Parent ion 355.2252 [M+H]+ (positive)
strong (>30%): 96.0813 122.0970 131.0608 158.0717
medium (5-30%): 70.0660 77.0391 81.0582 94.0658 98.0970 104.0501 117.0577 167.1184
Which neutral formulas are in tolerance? C18H30F4O2 (-0.8 ppm), C16H35O6P (+2.3 ppm), C19H26N6O (+3.1 ppm), C11H30N8O3S (+5.0 ppm); 34 CHNOPSFCl formulas within 10 ppm
Which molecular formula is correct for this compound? C19H26N6O
Single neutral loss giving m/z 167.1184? C10H12N4
Anyone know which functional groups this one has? amide, tertiary amine, benzene ring, piperidine, pyrrolidine
Output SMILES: NC(=O)C1CCCN1C1CCN(Cc2ncnn2-c2ccccc2)CC1
Which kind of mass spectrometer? Bruker timsTOF Pro 2
CE: 60 eV
CCS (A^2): 183.9
